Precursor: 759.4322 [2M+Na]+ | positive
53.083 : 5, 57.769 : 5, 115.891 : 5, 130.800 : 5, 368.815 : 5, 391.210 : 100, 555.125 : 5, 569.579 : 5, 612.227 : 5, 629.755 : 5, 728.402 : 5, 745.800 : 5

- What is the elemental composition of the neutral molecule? C21H28N4O2
- Instrument: Bruker timsTOF Pro 2
- CE: 20 eV
- CCS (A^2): 274.8
